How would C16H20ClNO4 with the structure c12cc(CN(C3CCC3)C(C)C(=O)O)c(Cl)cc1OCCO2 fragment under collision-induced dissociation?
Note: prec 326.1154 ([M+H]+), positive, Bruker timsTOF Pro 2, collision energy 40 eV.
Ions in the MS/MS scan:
-----
91.0550; 4
127.0317; 3
138.9953; 2
155.0264; 8
157.0061; 10
183.0212; 100
-----
